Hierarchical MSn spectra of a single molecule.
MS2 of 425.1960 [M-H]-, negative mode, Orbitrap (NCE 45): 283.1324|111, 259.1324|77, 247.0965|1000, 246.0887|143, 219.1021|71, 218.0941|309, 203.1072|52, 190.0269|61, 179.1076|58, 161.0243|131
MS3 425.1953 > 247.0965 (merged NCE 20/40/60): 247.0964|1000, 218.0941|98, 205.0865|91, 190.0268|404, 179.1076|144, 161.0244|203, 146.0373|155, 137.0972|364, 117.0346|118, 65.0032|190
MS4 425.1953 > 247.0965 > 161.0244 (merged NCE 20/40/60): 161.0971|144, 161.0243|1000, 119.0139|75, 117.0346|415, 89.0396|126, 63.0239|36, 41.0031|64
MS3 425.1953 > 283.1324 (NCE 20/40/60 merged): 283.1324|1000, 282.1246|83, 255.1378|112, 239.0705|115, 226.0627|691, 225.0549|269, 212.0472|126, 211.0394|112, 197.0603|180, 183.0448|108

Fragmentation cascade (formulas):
C25H29O6- -(C11H14O2)-> C14H15O4- -(C5H10O)-> C9H5O3-
formula: C25H30O6
class: Phenylpropanoids and polyketides / Isocoumarins and derivatives
name: 8-(2,4-dihydroxy-6-pentylphenoxy)-6-hydroxy-3-pentyl-1H-isochromen-1-one
smiles: c1(O)cc(O)c(Oc2cc(O)cc3cc(CCCCC)oc(=O)c23)c(CCCCC)c1
